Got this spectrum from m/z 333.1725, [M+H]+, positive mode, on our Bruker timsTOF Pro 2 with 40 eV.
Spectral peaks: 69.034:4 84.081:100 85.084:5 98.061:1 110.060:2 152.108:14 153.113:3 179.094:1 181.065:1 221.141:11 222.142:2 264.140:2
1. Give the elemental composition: C17H21FN4O2
2. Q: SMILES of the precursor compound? O=C(CCCOc1cccc(F)c1)N1CCCC(n2cncn2)C1
